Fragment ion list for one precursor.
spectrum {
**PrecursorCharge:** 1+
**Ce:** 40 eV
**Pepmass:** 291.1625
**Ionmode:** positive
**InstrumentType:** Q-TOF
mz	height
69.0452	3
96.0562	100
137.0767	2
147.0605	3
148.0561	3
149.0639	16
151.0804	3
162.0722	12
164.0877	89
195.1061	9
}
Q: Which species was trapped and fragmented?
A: [M+H]+
Q: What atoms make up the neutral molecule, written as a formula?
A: C15H19FN4O
Q: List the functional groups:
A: tertiary amine; benzene ring; morpholine; aryl fluoride
Q: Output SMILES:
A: Cc1cc(C2CN(Cc3cnn(C)n3)CCO2)ccc1F
